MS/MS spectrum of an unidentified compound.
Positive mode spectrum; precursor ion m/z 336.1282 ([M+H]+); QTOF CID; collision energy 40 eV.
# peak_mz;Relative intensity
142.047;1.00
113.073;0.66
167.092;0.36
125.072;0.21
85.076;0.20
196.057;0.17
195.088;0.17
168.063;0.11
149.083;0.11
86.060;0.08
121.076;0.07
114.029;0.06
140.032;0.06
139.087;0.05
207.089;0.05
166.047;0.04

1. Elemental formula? C15H15F2N5O2
2. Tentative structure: Cc1c(NC(=O)C2CC(=O)N(c3cc(F)cc(F)c3)C2)nnn1C
